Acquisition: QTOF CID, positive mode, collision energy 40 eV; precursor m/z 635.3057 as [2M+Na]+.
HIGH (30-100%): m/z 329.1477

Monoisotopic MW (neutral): 306.1580. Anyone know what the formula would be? C16H22N2O4. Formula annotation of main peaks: 329.1477 C16H22N2NaO4+.
